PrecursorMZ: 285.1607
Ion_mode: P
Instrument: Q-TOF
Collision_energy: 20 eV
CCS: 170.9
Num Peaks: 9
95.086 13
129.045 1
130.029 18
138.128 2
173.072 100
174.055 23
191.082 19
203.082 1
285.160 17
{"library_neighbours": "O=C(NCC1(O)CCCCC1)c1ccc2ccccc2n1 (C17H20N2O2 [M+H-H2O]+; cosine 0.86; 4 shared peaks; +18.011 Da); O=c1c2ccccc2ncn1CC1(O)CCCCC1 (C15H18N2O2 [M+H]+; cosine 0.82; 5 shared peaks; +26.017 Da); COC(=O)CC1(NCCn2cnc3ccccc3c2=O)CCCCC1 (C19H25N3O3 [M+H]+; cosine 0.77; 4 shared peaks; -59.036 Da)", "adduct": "[M+H]+", "formula": "C17H20N2O2", "precursor_ion": "C17H21N2O2+", "groups": "amide, nitrile, benzene ring, morpholine", "name": "3-{4-oxa-1-azaspiro[5.5]undecane-1-carbonyl}benzonitrile", "smiles": "N#Cc1cccc(C(=O)N2CCOCC23CCCCC3)c1"}
